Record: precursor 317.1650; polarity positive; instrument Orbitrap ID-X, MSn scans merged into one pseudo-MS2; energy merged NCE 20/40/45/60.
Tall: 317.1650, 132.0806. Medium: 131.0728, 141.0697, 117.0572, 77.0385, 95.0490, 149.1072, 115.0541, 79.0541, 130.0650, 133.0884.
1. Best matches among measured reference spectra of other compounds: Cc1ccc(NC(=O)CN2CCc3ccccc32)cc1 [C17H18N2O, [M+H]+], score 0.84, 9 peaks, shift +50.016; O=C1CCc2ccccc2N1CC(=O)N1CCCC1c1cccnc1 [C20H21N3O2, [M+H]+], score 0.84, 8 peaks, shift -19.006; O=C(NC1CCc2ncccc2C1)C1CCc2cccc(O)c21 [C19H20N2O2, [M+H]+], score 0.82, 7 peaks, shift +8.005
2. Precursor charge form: [M+H]+
3. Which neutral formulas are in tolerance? C21H20N2O (+0.5 ppm), C8H19F3N8O2 (-1.8 ppm), C18H21FN2O2 (-3.1 ppm), C9H23F2N6O2P (-3.5 ppm), C12H26ClFN2O4 (+3.8 ppm); 16 CHNOPSFCl formulas within 5 ppm
4. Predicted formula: C21H20N2O
5. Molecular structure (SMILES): O=C(Cc1cccc2ccccc12)NCc1ccc(C2CC2)nc1
